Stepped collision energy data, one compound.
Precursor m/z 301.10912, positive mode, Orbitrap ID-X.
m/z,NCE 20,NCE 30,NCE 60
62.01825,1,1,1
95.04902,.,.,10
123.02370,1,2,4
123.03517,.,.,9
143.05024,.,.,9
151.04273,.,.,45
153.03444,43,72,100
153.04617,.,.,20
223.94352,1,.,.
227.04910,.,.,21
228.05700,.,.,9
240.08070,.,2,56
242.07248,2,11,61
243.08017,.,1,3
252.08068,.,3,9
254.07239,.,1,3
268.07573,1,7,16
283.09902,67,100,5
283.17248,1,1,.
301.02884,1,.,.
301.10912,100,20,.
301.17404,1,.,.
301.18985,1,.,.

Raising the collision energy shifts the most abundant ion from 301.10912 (C15H14FN4O2+) to 153.03444 (C8H6FO2+).
Q: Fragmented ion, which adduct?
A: [M+H]+
Q: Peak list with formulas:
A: 283.09902 C15H12FN4O+, 268.07573 C14H9FN4O+, 153.03444 C8H6FO2+, 151.04273 C8H6FNO+
Q: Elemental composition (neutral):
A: C15H13FN4O2
Q: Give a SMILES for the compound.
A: COc1ccc(C(=O)Nc2cccn3c(C)nnc23)cc1F
Q: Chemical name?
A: 3-FLUORO-4-METHOXY-N-{3-METHYL-[1,2,4]TRIAZOLO[4,3-A]PYRIDIN-8-YL}BENZAMIDE
